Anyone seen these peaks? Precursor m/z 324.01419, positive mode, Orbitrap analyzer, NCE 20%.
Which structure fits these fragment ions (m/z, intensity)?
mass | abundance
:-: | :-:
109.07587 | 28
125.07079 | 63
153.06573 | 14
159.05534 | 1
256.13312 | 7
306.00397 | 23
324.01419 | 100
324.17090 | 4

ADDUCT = [M+H]+
FORMULA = C13H11BrFN3O
NEUTRAL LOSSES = H2O (water) to 306.00397
SMILES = Cc1cc(C)nc(C(=O)Nc2ccc(Br)cc2F)n1
NAME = N-(4-Bromo-2-fluorophenyl)-4,6-dimethylpyrimidine-2-carboxamide
